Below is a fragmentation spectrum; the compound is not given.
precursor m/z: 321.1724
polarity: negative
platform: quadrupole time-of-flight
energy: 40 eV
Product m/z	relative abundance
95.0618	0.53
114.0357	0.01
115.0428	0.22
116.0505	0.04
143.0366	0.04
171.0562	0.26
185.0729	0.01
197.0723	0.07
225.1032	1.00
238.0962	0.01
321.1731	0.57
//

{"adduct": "[M-H-H2O]-", "formula": "C19H24N4O2", "smiles": "CCC(=O)NC1CCCN(c2cncc(OCc3ccccc3)n2)C1"}
